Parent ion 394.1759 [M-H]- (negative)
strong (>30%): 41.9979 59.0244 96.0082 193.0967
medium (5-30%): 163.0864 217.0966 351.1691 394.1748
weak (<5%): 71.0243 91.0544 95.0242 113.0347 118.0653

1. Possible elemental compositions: C19H29ClF3NO2 (-1.8 ppm), C12H23F2N9O4 (-2.4 ppm), C15H30N3O7P (+2.6 ppm), C22H25N3O4 (-3.4 ppm), C14H26FN5O7 (+3.9 ppm); 43 CHNOPSFCl formulas within 5 ppm
2. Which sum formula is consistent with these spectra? C22H25N3O4
3. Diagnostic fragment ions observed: 41.9979 = cyanate
4. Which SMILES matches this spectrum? c1cccc(CCN2C(=O)NC(CC(=O)NC(CO)Cc3ccccc3)C2=O)c1
5. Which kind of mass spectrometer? Orbitrap ID-X
6. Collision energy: NCE 20/30/60 merged
